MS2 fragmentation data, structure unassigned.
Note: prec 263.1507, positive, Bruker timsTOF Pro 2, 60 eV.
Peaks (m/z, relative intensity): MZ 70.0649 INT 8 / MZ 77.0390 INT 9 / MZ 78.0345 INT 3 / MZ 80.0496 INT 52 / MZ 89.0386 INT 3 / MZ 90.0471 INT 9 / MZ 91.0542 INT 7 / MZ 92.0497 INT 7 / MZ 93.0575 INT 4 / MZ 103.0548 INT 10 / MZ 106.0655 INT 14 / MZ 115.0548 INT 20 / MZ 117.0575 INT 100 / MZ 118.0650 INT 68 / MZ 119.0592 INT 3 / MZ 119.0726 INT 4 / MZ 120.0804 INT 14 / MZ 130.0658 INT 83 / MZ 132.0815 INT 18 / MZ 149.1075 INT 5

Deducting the [M+H]+ adduct from the precursor gives 263.1507 - 1.0073 = 262.1434 Da.
8 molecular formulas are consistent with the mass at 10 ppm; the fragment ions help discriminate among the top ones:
C13H18N4O2 +1.7 ppm, 99%
C10H19FN4O3 -2.7 ppm, 41%
C11H23N2O3P -4.6 ppm, 41%
Best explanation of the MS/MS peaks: C13H18N4O2 (+1.7 ppm, RDBE 7).
What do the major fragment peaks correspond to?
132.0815 C9H10N+, loss of C4H9N3O2
130.0658 C9H8N+, loss of C4H11N3O2
120.0804 C8H10N+, loss of C5H9N3O2
118.0650 C8H8N+, loss of C5H11N3O2
117.0575 C8H7N+, loss of C5H12N3O2
115.0548 C9H7+, loss of C4H12N4O2
80.0496 C5H6N+, loss of C8H13N3O2
Annotated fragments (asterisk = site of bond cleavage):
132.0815 *CCCC(*)c1cccnc1
130.0658 *CCCC(*)c1cccnc1
120.0804 *CCC(*)c1cccnc1
118.0650 *CCC(*)c1cccnc1
The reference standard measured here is {1-oxo-1-[2-(pyridin-3-yl)pyrrolidin-1-yl]propan-2-yl}urea, C13H18N4O2, O=C(C(C)NC(N)=O)N1CCCC1c1cccnc1.
